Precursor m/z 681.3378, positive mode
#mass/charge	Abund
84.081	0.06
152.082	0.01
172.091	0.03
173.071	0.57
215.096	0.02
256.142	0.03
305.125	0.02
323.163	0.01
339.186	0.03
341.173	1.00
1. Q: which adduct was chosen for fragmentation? [2M+H]+
2. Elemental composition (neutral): C17H20N6O2
3. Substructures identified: amide, aniline nitrogen, nitrile, benzene ring, piperidine
4. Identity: 3-(dimethylamino)-5-[2-(5-oxo-2,5-dihydro-1H-1,2,4-triazol-3-yl)piperidine-1-carbonyl]benzonitrile
5. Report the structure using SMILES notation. CN(C)c1cc(C#N)cc(C(=O)N2CCCCC2c2nc(=O)[nH][nH]2)c1
6. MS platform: Bruker timsTOF Pro 2
7. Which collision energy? 40 eV
8. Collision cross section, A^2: 254.9
